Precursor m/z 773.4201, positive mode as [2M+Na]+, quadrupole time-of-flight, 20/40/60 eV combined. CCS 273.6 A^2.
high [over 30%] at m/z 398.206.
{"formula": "C20H29N3O4", "fragments": "398.206 C20H29N3NaO4+"}
